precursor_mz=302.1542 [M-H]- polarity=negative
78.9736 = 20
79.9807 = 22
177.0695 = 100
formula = C13H25N3O3S
smiles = C(CC=C(C)C)NC(=O)N1CCC(CS(N)(=O)=O)CC1
name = N-(4-methylpent-3-en-1-yl)-4-(sulfamoylmethyl)piperidine-1-carboxamide
instrument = Bruker timsTOF Pro 2
collision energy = 40 eV
ccs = 181.7
